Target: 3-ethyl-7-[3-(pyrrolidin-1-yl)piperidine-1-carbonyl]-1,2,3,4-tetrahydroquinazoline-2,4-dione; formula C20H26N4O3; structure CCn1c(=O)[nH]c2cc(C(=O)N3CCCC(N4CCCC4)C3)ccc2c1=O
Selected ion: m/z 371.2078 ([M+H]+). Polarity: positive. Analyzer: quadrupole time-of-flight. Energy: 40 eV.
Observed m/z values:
# Dominant, 30-100%
217.0614 [C11H9N2O3+]	300.1354 [C16H18N3O3+]
# Intermediate, 5-30%
189.0666 [C10H9N2O2+]
